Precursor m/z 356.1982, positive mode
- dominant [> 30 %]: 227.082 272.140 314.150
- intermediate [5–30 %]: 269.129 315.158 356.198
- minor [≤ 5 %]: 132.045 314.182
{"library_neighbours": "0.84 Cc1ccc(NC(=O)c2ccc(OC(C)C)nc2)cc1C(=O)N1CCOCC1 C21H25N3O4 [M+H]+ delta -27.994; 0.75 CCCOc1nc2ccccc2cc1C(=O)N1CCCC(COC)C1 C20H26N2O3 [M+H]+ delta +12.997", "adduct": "[M+H]+", "formula": "C20H25N3O3", "neutral_losses": "C3H6 (propene) to 314.150", "rdbe": "10", "groups": "amide, benzene ring, pyridine", "smiles": "c1(OC(C)C)ccc(C(=O)Nc2cccc(CN(CC)C(C)=O)c2)cn1", "name": "N-{3-[(N-ethylacetamido)methyl]phenyl}-6-(propan-2-yloxy)pyridine-3-carboxamide", "instrument": "Bruker timsTOF Pro 2", "collision_energy": "20 eV", "ccs": "183.5"}
